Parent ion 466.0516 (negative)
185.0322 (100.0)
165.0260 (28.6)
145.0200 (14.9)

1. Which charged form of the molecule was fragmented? [M+Cl]-
2. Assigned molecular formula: C17H11F6N5O2
3. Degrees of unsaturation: 12
4. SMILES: O=C(NCc1ccc(OC(F)(F)F)cc1)c1nnn(-c2ccc(C(F)(F)F)cc2)n1
5. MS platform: Orbitrap ID-X
6. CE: merged NCE 15/20/60
